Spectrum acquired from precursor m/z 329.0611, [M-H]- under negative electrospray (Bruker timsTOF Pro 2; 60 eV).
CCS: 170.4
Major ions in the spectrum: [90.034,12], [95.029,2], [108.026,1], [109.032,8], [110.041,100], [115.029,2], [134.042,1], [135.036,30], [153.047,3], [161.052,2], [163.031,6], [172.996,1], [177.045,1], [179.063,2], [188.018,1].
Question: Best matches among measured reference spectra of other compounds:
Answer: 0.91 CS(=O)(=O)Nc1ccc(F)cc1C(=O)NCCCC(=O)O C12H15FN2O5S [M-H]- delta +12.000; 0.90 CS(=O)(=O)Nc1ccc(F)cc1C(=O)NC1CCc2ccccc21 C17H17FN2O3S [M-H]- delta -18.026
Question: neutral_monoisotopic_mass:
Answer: 330.0686
Question: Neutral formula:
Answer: C13H15FN2O5S
Question: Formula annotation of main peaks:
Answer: 163.031 C8H4FN2O-; 153.047 C7H6FN2O-; 135.036 C7H4FN2-; 110.041 C6H5FN-; 90.034 C6H4N-
Question: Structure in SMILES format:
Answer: CS(=O)(=O)Nc1ccc(F)cc1C(=O)NC1CC(C(=O)O)C1
